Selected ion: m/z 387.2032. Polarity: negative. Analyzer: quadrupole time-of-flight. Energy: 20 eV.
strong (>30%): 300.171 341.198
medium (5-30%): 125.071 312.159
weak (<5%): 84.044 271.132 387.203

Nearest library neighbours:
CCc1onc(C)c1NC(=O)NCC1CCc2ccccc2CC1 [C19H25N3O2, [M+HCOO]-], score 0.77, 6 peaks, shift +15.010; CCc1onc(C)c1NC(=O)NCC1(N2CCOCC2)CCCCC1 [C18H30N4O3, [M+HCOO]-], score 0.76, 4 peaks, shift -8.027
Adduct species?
[M+HCOO]-
Q: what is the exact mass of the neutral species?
342.2056
Molecular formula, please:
C19H26N4O2
Major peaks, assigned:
341.198 C19H25N4O2-; 300.171 C17H22N3O2-; 125.071 C6H9N2O-
Report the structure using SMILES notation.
Cc1noc(CC)c1NC(=O)NCC1CN(C)CC1c1ccccc1
What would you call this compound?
rac-3-(5-ethyl-3-methyl-1,2-oxazol-4-yl)-1-{[(3R,4R)-1-methyl-4-phenylpyrrolidin-3-yl]methyl}urea
